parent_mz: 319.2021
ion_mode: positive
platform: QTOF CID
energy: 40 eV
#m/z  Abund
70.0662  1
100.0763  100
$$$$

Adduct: [M+H]+
Formula: C18H26N2O3
Fragments: 100.0763 C5H10NO+
Rdbe: 7
Smiles: COc1cccc(C2(NC(=O)C(C)CN3CCOCC3)CC2)c1
Name: N-[1-(3-methoxyphenyl)cyclopropyl]-2-methyl-3-(morpholin-4-yl)propanamide
